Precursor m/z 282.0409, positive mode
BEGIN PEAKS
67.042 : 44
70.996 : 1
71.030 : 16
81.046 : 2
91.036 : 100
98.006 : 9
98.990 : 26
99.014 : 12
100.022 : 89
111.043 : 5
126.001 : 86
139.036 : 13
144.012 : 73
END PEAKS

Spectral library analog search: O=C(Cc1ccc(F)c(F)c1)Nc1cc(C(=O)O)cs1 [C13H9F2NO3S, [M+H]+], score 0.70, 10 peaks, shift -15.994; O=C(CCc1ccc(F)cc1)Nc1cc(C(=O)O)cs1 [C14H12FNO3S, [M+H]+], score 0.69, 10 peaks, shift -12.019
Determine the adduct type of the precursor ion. [M+H]+
So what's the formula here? C10H10F3NO3S
Molecule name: 5-(4,4,4-trifluoro-3-methylbutanamido)thiophene-3-carboxylic acid
Structure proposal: CC(CC(=O)Nc1cc(C(=O)O)cs1)C(F)(F)F
Instrument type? Bruker timsTOF Pro 2
Energy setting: 40 eV
Collision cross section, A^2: 157.8
